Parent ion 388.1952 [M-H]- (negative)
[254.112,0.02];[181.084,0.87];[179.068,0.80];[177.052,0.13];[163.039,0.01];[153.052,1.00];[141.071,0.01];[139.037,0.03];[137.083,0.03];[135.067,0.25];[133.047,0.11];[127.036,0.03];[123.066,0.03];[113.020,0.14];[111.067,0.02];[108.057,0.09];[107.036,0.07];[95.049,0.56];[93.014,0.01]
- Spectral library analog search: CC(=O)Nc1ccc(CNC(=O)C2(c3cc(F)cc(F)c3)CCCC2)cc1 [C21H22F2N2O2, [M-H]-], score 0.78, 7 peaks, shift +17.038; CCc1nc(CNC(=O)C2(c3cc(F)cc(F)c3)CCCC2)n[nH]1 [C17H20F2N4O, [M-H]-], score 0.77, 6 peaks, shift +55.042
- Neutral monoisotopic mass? 389.2027
- Possible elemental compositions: C13H33FN5O3PS (-0.3 ppm), C20H25F2N5O (-0.6 ppm), C14H33ClFN5O2S (-0.7 ppm), C18H27N7OS (+6.9 ppm), C17H29F2N5OS (-9.3 ppm); 61 CHNOPSFCl formulas within 10 ppm
- Write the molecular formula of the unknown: C20H25F2N5O
- Structure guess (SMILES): Cc1nc(CN2CCN(C(=O)C3(c4cc(F)cc(F)c4)CCCC3)CC2)n[nH]1
- MS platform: Bruker timsTOF Pro 2
- Energy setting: 60 eV
- CCS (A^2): 196.3
